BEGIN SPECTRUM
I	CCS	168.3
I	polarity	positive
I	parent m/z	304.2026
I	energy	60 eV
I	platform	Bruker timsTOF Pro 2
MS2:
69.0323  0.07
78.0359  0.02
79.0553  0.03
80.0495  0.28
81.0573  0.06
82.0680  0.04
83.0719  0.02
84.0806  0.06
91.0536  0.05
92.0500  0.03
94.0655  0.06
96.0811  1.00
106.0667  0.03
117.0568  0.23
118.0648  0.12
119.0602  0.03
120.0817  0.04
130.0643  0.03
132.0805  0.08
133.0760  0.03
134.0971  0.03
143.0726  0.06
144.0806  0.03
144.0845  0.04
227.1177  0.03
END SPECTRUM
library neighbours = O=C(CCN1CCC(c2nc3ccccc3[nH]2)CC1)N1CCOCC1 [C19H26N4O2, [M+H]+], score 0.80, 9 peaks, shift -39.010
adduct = [M+H]+
candidate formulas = C10H25N9S (-0.1 ppm), C17H25N3O2 (+2.1 ppm), C16H30ClNO2 (-3.9 ppm), C12H25F4N3O (+6.4 ppm), C10H22FN9O (+7.2 ppm); 10 CHNOPSFCl formulas within 10 ppm
formula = C17H25N3O2
smiles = CN(CC1CCN(C)C1c1cccnc1)C(=O)C1CCOC1
